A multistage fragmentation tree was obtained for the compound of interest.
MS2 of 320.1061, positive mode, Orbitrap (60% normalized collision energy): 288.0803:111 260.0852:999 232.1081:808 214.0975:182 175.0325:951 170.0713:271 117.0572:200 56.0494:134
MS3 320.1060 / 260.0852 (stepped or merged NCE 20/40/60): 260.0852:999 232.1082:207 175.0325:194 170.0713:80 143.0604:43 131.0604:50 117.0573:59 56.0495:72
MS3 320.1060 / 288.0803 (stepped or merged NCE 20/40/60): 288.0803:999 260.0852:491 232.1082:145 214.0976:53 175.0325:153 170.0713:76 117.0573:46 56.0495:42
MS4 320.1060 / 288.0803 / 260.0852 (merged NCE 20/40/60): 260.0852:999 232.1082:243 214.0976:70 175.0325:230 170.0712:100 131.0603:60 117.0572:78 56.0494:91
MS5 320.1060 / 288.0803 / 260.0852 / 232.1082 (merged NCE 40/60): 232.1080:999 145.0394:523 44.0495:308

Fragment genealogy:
C15H18N3O3S+, minus C2H4O2 gives C13H14N3OS+
C15H18N3O3S+, minus CH4O gives C14H14N3O2S+, minus CO gives C13H14N3OS+
Precursor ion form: [M+H]+. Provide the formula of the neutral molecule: C15H17N3O3S. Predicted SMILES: COC(=O)CSc1nc(N2CCOCC2)c2ccccc2n1.
